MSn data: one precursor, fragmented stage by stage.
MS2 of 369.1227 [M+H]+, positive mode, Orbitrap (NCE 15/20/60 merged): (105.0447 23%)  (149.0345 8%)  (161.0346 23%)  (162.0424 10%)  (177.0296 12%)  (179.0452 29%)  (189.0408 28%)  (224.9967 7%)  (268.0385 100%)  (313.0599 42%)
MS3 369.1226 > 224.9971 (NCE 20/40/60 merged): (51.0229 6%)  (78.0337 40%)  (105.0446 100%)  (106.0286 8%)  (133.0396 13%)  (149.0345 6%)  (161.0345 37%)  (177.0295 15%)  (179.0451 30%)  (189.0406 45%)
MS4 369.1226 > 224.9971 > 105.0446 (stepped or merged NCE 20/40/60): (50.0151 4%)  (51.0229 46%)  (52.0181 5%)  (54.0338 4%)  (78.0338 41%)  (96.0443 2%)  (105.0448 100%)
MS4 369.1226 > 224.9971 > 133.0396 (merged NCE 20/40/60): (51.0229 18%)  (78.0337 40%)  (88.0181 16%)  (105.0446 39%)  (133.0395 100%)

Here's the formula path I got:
C15H21N4O5S+ -(C7H16N2O)-> C8H5N2O4S+ -(CO3S)-> C7H5N2O+
Question: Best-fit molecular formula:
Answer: C15H20N4O5S
Question: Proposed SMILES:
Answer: c1(=O)[nH]c2ccc(S(=O)(=O)NC(C)C(=O)NC(C)(C)C)cc2[nH]c1=O
Question: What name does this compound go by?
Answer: N-tert-butyl-2-(2,3-dioxo-1,2,3,4-tetrahydroquinoxaline-6-sulfonamido)propanamide
